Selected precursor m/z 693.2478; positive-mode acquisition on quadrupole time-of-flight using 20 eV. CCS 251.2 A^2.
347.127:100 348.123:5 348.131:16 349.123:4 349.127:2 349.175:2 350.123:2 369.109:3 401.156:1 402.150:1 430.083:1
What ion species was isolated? [2M+H]+
What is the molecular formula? C14H22N2O6S
What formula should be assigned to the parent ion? C28H45N4O12S2+
